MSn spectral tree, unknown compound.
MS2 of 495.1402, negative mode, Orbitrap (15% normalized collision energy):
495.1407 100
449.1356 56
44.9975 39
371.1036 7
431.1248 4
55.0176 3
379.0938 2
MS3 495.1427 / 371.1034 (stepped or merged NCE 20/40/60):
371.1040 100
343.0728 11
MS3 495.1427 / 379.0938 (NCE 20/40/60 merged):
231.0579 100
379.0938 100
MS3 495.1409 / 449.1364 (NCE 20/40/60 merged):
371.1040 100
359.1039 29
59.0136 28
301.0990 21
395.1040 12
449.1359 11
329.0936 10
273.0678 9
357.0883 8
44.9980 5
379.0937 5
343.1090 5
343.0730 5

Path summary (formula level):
C24H28ClO9-, minus C3H8O5 gives C21H20ClO4-
C24H28ClO9-, minus C5H8O3 gives C19H20ClO6-
C24H28ClO9-, minus CH2O2 gives C23H26ClO7-
{"adduct": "[M+HCOO]-", "formula": "C23H27ClO7", "class": "Carbohydrates and carbohydrate conjugates", "smiles": "C1(c2ccc(Cl)c(Cc3ccc(OC4CCOC4)cc3)c2)OC(CO)C(O)C(O)C1O", "name": "Empagliflozin"}
